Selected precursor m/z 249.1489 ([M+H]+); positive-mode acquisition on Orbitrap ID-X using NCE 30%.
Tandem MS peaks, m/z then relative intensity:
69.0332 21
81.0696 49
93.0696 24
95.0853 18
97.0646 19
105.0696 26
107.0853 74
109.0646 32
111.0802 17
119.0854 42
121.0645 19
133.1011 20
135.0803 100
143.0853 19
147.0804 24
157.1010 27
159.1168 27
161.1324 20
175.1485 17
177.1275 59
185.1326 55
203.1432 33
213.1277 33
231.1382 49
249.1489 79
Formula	C15H20O3
Groups	carboxylic acid; ketone
Name	Rupestonic acid
Smiles	C=C(C(=O)O)C1CCC(C)C2CC(=O)C(C)=C2C1
Main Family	Asteraceae
